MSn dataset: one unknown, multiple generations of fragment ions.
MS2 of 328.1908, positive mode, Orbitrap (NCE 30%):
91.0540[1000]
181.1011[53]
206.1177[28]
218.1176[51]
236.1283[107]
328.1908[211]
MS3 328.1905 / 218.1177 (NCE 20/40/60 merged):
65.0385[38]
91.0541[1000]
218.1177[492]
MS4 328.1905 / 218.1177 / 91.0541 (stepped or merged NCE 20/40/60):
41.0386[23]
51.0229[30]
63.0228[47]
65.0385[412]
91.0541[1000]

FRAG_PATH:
C20H26NO3+, minus C7H10O gives C13H16NO2+, minus C6H9NO2 gives C7H7+
Q: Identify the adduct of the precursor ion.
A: [M+H]+
Q: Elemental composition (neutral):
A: C20H25NO3
Q: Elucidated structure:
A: OCC1CN(Cc2ccccc2)CC(COCc2ccccc2)O1
